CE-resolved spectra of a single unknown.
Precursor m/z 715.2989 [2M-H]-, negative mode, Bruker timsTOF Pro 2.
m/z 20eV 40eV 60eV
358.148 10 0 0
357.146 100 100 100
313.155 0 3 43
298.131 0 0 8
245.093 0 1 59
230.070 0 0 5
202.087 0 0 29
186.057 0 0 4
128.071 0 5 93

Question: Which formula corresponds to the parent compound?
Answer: C19H22N2O5
Question: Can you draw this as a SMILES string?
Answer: COc1ccc(-c2cnc(CCC(=O)N3CCC(C)(C(=O)O)C3)o2)cc1
